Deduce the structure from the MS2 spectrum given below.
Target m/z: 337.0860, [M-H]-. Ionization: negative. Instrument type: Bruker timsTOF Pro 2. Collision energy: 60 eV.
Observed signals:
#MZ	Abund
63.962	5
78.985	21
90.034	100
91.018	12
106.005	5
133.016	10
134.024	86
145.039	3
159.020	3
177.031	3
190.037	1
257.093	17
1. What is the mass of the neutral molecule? 338.0936
2. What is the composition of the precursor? C15H17N2O5S-
3. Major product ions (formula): 257.093 C14H13N2O3-, 134.024 C7H4NO2-, 90.034 C6H4N-, 78.985 CH3O2S-, 63.962 O2S-
4. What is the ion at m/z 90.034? C6H4N-
5. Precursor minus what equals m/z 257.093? CH4O2S
6. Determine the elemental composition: C15H18N2O5S
7. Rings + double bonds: 8
8. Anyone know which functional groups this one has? amide, benzene ring
9. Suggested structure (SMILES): CS(=O)(=O)C1(CNC(=O)c2cccc3oc(=O)[nH]c23)CCCC1
